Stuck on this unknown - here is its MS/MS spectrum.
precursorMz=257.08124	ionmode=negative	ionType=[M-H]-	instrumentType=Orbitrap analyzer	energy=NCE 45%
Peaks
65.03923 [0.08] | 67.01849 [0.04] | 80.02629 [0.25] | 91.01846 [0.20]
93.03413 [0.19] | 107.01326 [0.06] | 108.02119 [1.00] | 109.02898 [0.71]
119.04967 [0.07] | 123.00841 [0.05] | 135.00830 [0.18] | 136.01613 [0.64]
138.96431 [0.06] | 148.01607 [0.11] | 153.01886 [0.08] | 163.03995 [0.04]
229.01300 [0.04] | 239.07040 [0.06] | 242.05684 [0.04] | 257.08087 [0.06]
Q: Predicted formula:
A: C15H14O4
Q: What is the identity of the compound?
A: O-Desmethylangolensin
Q: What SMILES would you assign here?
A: CC(C(=O)c1ccc(O)cc1O)c1ccc(O)cc1
